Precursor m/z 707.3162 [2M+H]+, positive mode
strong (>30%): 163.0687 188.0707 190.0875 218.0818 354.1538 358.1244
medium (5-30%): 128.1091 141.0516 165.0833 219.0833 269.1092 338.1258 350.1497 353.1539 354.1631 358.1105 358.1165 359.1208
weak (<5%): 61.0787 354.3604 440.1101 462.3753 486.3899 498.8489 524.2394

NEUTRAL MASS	353.1540
FORMULA	C20H20FN3O2
FRAGMENTS	188.0707 C11H10NO2+
SMILES	CN1CCN(C(=O)c2cccc(C(=O)NC3CC3)c2)c2cc(F)ccc21
INSTRUMENT	Bruker timsTOF Pro 2
COLLISION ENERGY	20/40/60 eV combined
CCS	245.5
